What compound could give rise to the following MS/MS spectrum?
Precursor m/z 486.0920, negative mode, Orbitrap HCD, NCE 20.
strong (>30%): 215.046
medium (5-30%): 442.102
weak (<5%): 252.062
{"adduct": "[M-H]-", "neutral_losses": "CO2 (carbon dioxide) to 442.102", "formula": "C23H16F3N3O6", "smiles": "Cn1c(=O)oc2cc(-n3cc(C(=O)O)c(=O)n(C4CCc5c4cccc5C(F)(F)F)c3=O)ccc21", "name": "Fulacimstat"}
